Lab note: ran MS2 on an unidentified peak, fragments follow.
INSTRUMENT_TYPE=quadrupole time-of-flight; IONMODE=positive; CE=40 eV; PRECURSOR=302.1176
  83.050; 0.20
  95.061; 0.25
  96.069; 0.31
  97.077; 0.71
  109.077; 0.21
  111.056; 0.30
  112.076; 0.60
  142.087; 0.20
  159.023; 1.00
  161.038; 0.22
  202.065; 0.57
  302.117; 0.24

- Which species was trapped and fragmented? [M+H]+
- Fragment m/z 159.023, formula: C5H7N2O2S+
- Name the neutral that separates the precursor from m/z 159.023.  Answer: C7H13NO2
- Suggest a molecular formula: C12H19N3O4S
- Tentative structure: Cc1cnn(C)c1S(=O)(=O)N1CCOC2COCCC21
- Give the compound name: rac-5-[(4aR,8aR)-octahydropyrano[3,4-b][1,4]oxazine-1-sulfonyl]-1,4-dimethyl-1H-pyrazole
